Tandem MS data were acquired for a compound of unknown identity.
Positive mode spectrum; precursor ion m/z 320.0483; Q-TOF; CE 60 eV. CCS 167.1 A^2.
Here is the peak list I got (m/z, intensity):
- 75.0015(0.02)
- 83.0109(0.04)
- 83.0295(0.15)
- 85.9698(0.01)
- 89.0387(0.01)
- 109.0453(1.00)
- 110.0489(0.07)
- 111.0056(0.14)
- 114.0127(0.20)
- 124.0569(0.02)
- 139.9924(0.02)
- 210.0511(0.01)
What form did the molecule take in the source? [M+H]+. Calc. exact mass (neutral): 319.0402. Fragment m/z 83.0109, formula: C2H2F3+. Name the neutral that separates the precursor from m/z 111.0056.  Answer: C9H8FN3S. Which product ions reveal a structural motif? 109.0453 = fluorobenzyl. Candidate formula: C12H9F4N3OS. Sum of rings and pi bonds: 8. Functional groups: amide, benzene ring, trifluoromethyl, aryl fluoride. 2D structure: O=C(CC(F)(F)F)Nc1nnc(Cc2ccc(F)cc2)s1.
